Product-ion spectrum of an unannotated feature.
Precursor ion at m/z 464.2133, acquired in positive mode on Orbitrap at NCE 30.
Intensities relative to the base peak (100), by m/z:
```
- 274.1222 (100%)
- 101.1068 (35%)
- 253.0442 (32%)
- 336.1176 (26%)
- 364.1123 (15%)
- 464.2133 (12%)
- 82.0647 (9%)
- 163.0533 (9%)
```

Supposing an [M+H]+ ion, M works out to 464.2133 - 1.0073 = 463.2060 Da.
Mass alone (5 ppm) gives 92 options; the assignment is C22H30FN5O3S, error +1.5 ppm, RDBE 10.
Main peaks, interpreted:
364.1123 C17H19FN3O3S+, loss of C5H12N2
336.1176 C16H19FN3O2S+, loss of C6H12N2O
274.1222 C11H20N3O3S+, loss of C11H11FN2
253.0442 C11H10FN2O2S+, loss of C11H21N3O
101.1068 C5H13N2+, loss of C17H18FN3O3S
Record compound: 1-(1-{[1-(4-FLUOROPHENYL)-3,5-DIMETHYL-1H-PYRAZOL-4-YL]SULFONYL}PIPERIDINE-4-CARBONYL)-4-METHYLPIPERAZINE [C22H30FN5O3S] Cc1nn(-c2ccc(F)cc2)c(C)c1S(=O)(=O)N1CCC(C(=O)N2CCN(C)CC2)CC1
